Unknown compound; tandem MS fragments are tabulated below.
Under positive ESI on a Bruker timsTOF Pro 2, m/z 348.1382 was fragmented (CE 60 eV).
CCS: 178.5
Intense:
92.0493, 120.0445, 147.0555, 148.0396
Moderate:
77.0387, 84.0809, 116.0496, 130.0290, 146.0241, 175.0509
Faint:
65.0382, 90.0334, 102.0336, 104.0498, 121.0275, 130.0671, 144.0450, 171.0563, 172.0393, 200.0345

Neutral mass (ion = [M+H]+): 348.1382 - 1.0073 = 347.1309 Da.
We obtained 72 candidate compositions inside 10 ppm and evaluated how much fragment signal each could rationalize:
C17H21N3O3S +1.6 ppm, 99%
C12H16F3N7O2 -2.4 ppm, 99%
C13H20F2N5O2P -3.9 ppm, 99%
The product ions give C17H21N3O3S and C12H16F3N7O2 the same support; formula: C17H21N3O3S (+1.6 ppm, RDBE 9).
Peak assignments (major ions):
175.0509 C9H7N2O2+, loss of C8H15NOS
148.0396 C8H6NO2+, loss of C9H16N2OS
147.0555 C8H7N2O+, loss of C9H15NO2S
146.0241 C8H4NO2+, loss of C9H18N2OS
130.0290 C8H4NO+, loss of C9H18N2O2S
120.0445 C7H6NO+, loss of C10H16N2O2S
92.0493 C6H6N+, loss of C11H16N2O3S
84.0809 C5H10N+, loss of C12H12N2O3S; tetrahydropyridinium (piperidine type)
77.0387 C6H5+, loss of C11H17N3O3S; phenyl
Suggested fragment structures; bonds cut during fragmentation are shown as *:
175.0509 *C1NC(=O)c2ccccc2NC1=O
148.0396 *C(=O)Nc1ccccc1C(*)=O
146.0241 *C(=O)Nc1ccccc1C(*)=O
92.0493 *Nc1ccccc1*
Assigned: (3S)-3-{2-[4-(methylsulfanyl)piperidin-1-yl]-2-oxoethyl}-2,3,4,5-tetrahydro-1H-1,4-benzodiazepine-2,5-dione / C17H21N3O3S / CSC1CCN(C(=O)CC2NC(=O)c3ccccc3NC2=O)CC1
